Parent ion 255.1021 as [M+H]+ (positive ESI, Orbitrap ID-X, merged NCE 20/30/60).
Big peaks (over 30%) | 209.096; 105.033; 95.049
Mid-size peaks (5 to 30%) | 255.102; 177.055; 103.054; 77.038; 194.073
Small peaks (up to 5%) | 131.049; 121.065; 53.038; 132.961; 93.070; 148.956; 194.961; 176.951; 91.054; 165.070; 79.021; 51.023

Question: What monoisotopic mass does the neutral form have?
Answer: 254.0943
Question: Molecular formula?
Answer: C16H14O3
Question: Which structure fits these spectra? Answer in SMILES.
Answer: CC(C(=O)O)c1cccc(C(=O)c2ccccc2)c1
Question: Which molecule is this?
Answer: Dexketoprofen
